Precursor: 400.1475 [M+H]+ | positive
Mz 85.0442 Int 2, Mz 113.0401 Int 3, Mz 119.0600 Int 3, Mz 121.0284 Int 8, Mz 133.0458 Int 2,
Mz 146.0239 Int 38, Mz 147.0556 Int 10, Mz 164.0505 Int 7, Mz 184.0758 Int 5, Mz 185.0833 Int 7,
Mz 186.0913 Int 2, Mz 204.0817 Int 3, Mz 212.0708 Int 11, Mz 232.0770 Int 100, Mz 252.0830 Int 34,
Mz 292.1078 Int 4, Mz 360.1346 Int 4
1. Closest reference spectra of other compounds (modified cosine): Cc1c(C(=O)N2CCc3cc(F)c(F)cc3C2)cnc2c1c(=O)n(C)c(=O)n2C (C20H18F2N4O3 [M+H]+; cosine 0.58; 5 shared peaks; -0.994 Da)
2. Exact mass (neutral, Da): 399.1394
3. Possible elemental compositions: C23H23ClFNO2 (+0.2 ppm), C21H19F2N3O3 (+1.9 ppm), C13H23F2N5O5S (+3.6 ppm), C20H27ClFNO2S (-8.2 ppm); 134 CHNOPSFCl formulas within 10 ppm
4. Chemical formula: C21H19F2N3O3
5. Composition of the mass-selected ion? C21H20F2N3O3+
6. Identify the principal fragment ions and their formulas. 292.1078 C17H14N3O2+; 252.0830 C13H12F2NO2+; 232.0770 C13H11FNO2+; 212.0708 C13H10NO2+; 185.0833 C12H11NO+; 184.0758 C12H10NO+; 147.0556 C8H7N2O+; 146.0239 C8H4NO2+
7. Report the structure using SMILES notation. CC(F)(F)C1(C(=O)Nc2ccc(C(=O)N3CC(=O)Nc4ccccc43)cc2)CC1
8. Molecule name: 1-(1,1-difluoroethyl)-N-[4-(3-oxo-1,2,3,4-tetrahydroquinoxaline-1-carbonyl)phenyl]cyclopropane-1-carboxamide
9. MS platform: Bruker timsTOF Pro 2
10. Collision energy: 40 eV
11. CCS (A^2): 199.6
